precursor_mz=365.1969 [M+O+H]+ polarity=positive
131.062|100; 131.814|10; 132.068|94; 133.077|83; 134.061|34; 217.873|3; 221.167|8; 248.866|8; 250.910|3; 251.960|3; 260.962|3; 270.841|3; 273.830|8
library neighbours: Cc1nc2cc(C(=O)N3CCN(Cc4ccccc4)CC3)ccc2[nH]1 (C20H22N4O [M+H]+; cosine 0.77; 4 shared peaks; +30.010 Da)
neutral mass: 348.1950
candidate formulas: C11H22F2N10O (+0.3 ppm), C21H24N4O (-0.9 ppm), C19H29N2O2P (-5.6 ppm), C11H27F3N6OS (+8.0 ppm); 32 CHNOPSFCl formulas within 10 ppm
formula: C21H24N4O
rdbe: 12
smiles: Cc1cccc(C(=O)N2CCN(Cc3nc4ccccc4[nH]3)CC2)c1C
name: 2-{[4-(2,3-dimethylbenzoyl)piperazin-1-yl]methyl}-1H-1,3-benzodiazole
instrument: Bruker timsTOF Pro 2
collision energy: 40 eV
ccs: 195.7
